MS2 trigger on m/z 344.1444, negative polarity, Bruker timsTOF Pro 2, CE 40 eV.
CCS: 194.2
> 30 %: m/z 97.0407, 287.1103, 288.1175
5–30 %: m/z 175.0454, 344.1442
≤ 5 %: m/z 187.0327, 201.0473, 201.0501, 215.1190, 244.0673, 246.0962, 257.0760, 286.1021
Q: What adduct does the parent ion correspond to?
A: [M-H]-
Q: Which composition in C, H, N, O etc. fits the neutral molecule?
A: C18H23N3O2S
Q: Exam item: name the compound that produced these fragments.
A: N-{4-[4-(3-acetamidobutyl)phenyl]-1,3-thiazol-2-yl}propanamide
Q: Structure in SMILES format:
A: CCC(=O)Nc1nc(-c2ccc(CCC(C)NC(C)=O)cc2)cs1
